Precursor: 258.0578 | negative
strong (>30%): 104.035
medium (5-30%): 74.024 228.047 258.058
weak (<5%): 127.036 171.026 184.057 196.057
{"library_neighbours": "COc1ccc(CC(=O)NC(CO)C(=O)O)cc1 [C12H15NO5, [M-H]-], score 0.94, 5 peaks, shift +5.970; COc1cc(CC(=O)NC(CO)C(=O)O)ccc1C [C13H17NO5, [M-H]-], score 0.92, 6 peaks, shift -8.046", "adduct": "[M-H]-", "candidate_formulas": "C11H11F2NO4 (-2.1 ppm), C11H15Cl2N3 (+3.0 ppm), C6H14FN3O5S (+4.9 ppm); 15 CHNOPSFCl formulas within 5 ppm", "formula": "C11H11F2NO4", "precursor_ion": "C11H10F2NO4-", "diagnostic_ions": "74.024 = glycinate", "groups": "carboxylic acid, amide, alcohol, benzene ring, aryl fluoride", "smiles": "O=C(Cc1ccc(F)c(F)c1)NC(CO)C(=O)O", "instrument": "Orbitrap ID-X", "collision_energy": "NCE 20"}
